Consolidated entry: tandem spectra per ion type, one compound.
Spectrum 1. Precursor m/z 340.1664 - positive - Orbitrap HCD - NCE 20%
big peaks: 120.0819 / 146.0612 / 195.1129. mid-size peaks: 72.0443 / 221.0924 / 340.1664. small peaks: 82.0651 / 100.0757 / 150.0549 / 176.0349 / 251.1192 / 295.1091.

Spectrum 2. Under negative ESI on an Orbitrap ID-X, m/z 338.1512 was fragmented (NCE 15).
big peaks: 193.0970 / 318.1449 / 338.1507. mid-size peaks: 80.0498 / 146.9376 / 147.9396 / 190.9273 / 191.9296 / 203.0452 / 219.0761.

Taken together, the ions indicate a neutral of 339.1591 from 340.1664 as [M+H]+, 339.1585 from 338.1512 as [M-H]-.
formula: C16H22FN3O4
fragments: from the [M-H]- precursor, 318.1449 C16H20N3O4-, 219.0761 C11H11N2O3-, 203.0452 C10H7N2O3-, 193.0970 C10H13N2O2-, 80.0498 C5H6N-
smiles: C(=O)(Nc1ccc(C(=O)N(C)C)cc1OC)N1CCC(F)(CO)C1
